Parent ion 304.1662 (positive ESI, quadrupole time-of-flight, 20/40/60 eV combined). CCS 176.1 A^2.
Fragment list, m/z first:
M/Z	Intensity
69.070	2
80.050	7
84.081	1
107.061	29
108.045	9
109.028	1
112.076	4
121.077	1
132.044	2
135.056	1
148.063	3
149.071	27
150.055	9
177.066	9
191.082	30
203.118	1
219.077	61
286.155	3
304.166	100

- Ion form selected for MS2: [M+H]+
- Enter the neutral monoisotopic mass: 303.1583
- formula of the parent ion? C16H22N3O3+
- Which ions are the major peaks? 219.077 C11H11N2O3+; 191.082 C10H11N2O2+; 177.066 C9H9N2O2+; 149.071 C8H9N2O+; 80.050 C5H6N+
- Assign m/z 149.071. C8H9N2O+
- Which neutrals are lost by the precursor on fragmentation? C5H11N (piperidine) to 219.077
- what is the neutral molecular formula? C16H21N3O3
- Unsaturation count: 8
- Groups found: amide, benzene ring, piperidine
- Propose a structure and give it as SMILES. CC(=O)Nc1cc(NC(C)=O)cc(C(=O)N2CCCCC2)c1
